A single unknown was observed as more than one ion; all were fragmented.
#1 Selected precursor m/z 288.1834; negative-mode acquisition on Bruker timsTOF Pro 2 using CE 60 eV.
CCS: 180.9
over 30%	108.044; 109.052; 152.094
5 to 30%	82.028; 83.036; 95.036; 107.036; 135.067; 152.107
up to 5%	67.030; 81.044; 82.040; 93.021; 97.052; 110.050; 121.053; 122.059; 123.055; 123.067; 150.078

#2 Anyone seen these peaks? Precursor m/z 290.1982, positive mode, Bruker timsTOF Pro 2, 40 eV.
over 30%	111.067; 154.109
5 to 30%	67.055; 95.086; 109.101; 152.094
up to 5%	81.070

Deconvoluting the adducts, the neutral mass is 289.1907 from 288.1834 as [M-H]-, 289.1909 from 290.1982 as [M+H]+.
- Candidate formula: C15H23N5O
- Fragment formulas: from the [M+H]+ precursor, 154.109 C6H12N5+; 111.067 C4H7N4+; 109.101 C8H13+; 95.086 C7H11+; 67.055 C5H7+
- SMILES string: O=C(CC1CC2CCC1C2)N1CCN(c2nc[nH]n2)CC1
